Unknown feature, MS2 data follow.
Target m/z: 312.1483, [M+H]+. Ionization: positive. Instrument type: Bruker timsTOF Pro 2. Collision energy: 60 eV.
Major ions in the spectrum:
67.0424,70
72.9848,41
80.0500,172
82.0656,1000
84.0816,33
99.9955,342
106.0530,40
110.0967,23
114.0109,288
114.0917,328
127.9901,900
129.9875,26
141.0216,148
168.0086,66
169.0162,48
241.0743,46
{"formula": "C15H22ClN3O2", "groups": "amide, methoxy, tertiary amine, pyrrolidine, aryl chloride", "smiles": "c1(C(=O)N2CC(OC)CC2CN2CCCC2)cc(Cl)c[nH]1", "name": "4-chloro-2-[(2S,4S)-4-methoxy-2-[(pyrrolidin-1-yl)methyl]pyrrolidine-1-carbonyl]-1H-pyrrole"}
